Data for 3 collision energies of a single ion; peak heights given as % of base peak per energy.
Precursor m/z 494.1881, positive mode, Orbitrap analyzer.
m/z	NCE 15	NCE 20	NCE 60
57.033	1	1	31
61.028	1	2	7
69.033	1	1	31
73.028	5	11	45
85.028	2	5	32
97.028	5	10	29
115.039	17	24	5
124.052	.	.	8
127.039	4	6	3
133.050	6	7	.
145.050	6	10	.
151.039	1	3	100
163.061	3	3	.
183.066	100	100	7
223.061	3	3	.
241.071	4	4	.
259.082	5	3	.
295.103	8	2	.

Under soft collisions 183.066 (C9H11O4+) leads; under hard collisions 151.039 (C8H7O3+) leads.
Ion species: [M+NH4]+
Main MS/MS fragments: 183.066 C9H11O4+, 151.039 C8H7O3+, 115.039 C5H7O3+, 97.028 C5H5O2+, 85.028 C4H5O2+, 73.028 C3H5O2+, 69.033 C4H5O+, 57.033 C3H5O+
What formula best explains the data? C20H28O13
Structural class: Organic oxygen compounds > Organooxygen compounds > Carbohydrates and carbohydrate conjugates
Structural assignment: COC(=O)c1ccc(OC)cc1OC1OC(COC2OCC(O)C(O)C2O)C(O)C(O)C1O
Proper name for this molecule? Primeverin
